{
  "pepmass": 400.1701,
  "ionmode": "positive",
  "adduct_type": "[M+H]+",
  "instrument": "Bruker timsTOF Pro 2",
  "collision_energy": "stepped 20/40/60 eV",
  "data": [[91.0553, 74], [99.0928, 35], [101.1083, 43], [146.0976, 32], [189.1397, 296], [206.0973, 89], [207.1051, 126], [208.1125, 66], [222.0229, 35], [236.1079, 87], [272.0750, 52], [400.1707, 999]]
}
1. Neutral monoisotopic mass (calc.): 399.1617
2. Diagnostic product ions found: 91.0553 = benzyl/tropylium
3. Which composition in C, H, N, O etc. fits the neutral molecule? C21H25N3O3S
4. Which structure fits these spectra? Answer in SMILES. CN1CCN(C(C(=O)Nc2ccc3c(c2)S(=O)(=O)CC3)c2ccccc2)CC1
